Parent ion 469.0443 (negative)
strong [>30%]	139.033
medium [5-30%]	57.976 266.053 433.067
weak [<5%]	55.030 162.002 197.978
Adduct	[M+Cl]-
Formula	C18H19ClN6OS2
Precursor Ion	C18H19Cl2N6OS2-
Smiles	Cc1cc(C)nc(SCc2nnc(SCC(=O)Nc3cccc(Cl)c3)n2C)n1
Instrument	Orbitrap ID-X, MSn scans merged into one pseudo-MS2
Collision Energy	NCE 15/20/40/60 merged
